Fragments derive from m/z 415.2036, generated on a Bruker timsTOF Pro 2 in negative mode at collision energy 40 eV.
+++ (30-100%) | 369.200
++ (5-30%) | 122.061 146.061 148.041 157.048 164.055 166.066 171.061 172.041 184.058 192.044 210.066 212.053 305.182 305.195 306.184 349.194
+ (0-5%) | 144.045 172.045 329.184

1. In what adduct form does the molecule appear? [M+HCOO]-
2. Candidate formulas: C16H33Cl2FN4 (-3.3 ppm), C19H28F2N2O3 (-3.8 ppm), C20H32FO3P (-5.2 ppm), C20H26F4N2 (+5.9 ppm); 49 CHNOPSFCl formulas within 10 ppm
3. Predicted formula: C19H28F2N2O3
4. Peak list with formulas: 369.200 C19H27F2N2O3-; 305.182 C18H23F2N2-; 212.053 C10H8F2NO2-; 184.058 C9H8F2NO-; 172.041 C10H6NO2-; 148.041 C8H6NO2-; 146.061 C9H8NO-; 122.061 C7H8NO-
5. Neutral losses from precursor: CH2O2 (formic acid from the adduct) to 369.200
6. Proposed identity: 3-{[(2S,3R)-2-tert-butyloxolan-3-yl]methyl}-1-{[3-(2,2-difluoroethoxy)phenyl]methyl}urea
7. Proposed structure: CC(C)(C)C1OCCC1CNC(=O)NCc1cccc(OCC(F)F)c1
